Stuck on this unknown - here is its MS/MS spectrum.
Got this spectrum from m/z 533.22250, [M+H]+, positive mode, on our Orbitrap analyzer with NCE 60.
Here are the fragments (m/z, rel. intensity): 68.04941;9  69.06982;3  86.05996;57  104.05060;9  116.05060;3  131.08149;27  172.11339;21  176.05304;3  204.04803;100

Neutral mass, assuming [M+H]+: 533.22250 - 1.0073 = 532.2152 Da.
207 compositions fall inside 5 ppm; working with C26H33FN4O5S (-0.6 ppm; RDBE 12).
So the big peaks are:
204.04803 C11H10NOS+, loss of C15H24FN3O4
172.11339 C9H15FNO+, loss of C17H19N3O4S
131.08149 C5H11N2O2+, loss of C21H23FN2O3S
116.05060 C5H7FNO+, loss of C21H27N3O4S
104.05060 C4H7FNO+, loss of C22H27N3O4S
86.05996 C4H8NO+, loss of C22H26FN3O4S
68.04941 C4H6N+, loss of C22H28FN3O5S
Fragment-to-structure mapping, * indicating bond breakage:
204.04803 *Cc1ccc(-c2scnc2C)cc1O
172.11339 *C(NC(=O)C1(F)CC1)C(C)(C)C
131.08149 *NC(=O)C1CC(O)CN1*
116.05060 *C(*)NC(=O)C1(F)CC1
The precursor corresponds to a C26H33FN4O5S species with structure Cc1ncsc1-c1ccc(CNC(=O)C2CC(O)CN2C(=O)C(NC(=O)C2(F)CC2)C(C)(C)C)c(O)c1.
